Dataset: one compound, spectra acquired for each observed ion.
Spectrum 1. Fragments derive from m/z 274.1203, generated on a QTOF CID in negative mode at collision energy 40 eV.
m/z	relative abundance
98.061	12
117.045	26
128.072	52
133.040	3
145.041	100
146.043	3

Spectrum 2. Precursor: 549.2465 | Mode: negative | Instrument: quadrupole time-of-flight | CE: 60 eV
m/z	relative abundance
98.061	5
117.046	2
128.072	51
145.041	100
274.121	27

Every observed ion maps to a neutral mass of 275.1276 from 274.1203 as [M-H]-, 275.1269 from 549.2465 as [2M-H]-.
FORMULA	C14H17N3O3
FRAGMENTS	from the [M-H]- precursor, 145.041 C8H5N2O-, 133.040 C7H5N2O-, 128.072 C6H10NO2-, 117.045 C7H5N2-, 98.061 C5H8NO-
SMILES	O=C(NCc1ccc2[nH]c(=O)[nH]c2c1)C1CCCOC1
